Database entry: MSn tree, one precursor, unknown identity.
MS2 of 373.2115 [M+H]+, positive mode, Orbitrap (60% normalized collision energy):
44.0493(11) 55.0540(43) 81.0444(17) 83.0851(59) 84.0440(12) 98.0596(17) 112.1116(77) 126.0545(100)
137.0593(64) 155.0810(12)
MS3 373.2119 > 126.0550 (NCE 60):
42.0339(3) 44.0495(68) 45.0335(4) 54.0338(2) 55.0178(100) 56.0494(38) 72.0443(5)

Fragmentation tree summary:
C21H29N2O4+ -(C15H21NO2)-> C6H8NO2+
Q: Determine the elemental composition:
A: C21H28N2O4
Q: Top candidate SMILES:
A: COc1ccc2c(c1)OCCN(C(=O)C1CC(=O)N(C3CCCCC3)C1)C2
